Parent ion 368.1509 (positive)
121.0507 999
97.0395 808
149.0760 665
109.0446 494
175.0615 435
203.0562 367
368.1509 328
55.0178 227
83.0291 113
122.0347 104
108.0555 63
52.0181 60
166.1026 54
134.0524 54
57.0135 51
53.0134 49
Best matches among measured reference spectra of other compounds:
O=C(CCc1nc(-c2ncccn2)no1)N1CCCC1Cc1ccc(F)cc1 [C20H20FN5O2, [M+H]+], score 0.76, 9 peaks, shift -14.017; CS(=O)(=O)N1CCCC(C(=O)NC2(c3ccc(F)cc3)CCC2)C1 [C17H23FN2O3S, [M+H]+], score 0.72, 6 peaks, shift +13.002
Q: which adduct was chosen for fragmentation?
[M+H]+
neutral_monoisotopic_mass:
367.1445
Proposed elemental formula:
C19H18FN5O2
Fragment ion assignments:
149.0760 C10H10F+, 121.0507 C5H5N4+, 97.0395 C4H5N2O+
functional_groups:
amide, benzene ring, pyrrolidine, pyrimidine, aryl fluoride
Proposed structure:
O=C(CCc1nc(-c2ncccn2)no1)N1CCCC1c1cccc(F)c1
Instrument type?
Orbitrap ID-X, MSn scans merged into one pseudo-MS2
CE:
NCE 20/30/40/60 merged
